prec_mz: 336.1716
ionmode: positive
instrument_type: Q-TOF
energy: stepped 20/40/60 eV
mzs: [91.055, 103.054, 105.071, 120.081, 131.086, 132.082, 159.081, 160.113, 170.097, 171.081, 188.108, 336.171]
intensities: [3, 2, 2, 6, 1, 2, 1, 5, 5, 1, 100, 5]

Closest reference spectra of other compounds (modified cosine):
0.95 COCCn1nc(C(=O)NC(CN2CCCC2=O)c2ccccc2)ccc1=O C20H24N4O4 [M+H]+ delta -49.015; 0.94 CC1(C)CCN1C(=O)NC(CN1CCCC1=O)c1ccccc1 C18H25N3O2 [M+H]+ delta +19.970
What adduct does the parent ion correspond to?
[M+H]+
Formulas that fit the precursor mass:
C20H21N3O2 (+2.8 ppm), C12H26ClN7S (-4.7 ppm), C15H27FNO4P (-5.5 ppm); 36 CHNOPSFCl formulas within 10 ppm
Candidate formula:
C20H21N3O2
Putative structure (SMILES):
O=C1CCCN1CC(NCc1nc2ccccc2o1)c1ccccc1
State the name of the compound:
1-(2-{[(1,3-benzoxazol-2-yl)methyl]amino}-2-phenylethyl)pyrrolidin-2-one
